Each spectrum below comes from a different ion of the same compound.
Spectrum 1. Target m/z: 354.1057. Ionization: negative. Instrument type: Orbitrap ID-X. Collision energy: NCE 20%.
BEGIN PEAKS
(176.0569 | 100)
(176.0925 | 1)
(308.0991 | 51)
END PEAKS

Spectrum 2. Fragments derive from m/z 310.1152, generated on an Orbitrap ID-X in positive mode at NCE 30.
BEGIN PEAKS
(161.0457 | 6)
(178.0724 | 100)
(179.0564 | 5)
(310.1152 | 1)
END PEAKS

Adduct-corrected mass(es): 309.1075 from 354.1057 as [M+HCOO]-; 309.1079 from 310.1152 as [M+H]+.
Formula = C12H15N5O5
Fragments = from the [M+HCOO]- precursor, 308.0991 C12H14N5O5-
Np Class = Carbohydrates / Nucleosides / Purine nucleos(t)ides
Smiles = NC(=O)c1cn(C2OC(CO)C(O)C2O)c2ncnc(N)c12
Name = sangivamycin
